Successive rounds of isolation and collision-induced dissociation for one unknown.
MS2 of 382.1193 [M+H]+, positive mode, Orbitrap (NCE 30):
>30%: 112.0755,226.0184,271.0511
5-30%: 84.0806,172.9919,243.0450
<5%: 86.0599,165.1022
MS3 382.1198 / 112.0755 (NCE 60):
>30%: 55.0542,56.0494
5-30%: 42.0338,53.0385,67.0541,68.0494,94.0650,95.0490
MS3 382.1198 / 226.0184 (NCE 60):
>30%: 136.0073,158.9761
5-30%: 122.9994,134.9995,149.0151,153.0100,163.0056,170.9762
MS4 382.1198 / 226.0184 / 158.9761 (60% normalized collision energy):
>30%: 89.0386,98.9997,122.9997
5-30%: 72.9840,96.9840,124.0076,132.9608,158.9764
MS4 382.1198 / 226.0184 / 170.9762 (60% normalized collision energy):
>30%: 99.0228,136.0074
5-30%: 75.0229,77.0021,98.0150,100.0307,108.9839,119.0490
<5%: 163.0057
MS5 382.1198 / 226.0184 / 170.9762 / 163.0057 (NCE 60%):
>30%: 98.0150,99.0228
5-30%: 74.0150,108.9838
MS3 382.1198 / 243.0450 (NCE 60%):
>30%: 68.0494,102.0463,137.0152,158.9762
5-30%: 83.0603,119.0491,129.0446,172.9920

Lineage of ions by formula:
C17H22Cl2N5O+, minus C11H12Cl2N4 gives C6H10NO+
1. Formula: C17H21Cl2N5O
2. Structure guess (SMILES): O=C(NCc1cn(CCc2cc(Cl)ccc2Cl)nn1)C1CCNCC1
